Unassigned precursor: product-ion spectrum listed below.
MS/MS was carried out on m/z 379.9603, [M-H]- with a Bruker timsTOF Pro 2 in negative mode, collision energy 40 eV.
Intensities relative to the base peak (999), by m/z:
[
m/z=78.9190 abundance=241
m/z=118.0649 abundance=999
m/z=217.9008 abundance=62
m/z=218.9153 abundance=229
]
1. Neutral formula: C15H12BrNO4S
2. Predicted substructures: carboxylic acid; aniline nitrogen; sulfonamide; benzene ring; aryl bromide
3. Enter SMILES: O=C(O)c1cc(S(=O)(=O)N2CCc3ccccc32)ccc1Br
